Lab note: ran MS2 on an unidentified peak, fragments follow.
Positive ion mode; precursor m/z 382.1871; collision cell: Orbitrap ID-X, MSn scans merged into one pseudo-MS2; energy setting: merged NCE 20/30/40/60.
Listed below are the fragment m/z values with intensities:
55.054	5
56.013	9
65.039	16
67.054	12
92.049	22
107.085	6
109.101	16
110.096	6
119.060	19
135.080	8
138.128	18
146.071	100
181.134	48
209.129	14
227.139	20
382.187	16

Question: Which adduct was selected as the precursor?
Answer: [M+H]+
Question: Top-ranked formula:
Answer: C20H23N5O3
Question: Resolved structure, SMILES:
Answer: N1C(=O)N(CC(=O)Nc2ccc3nccnc3c2)C(=O)C12CC(C)CC(C)C2
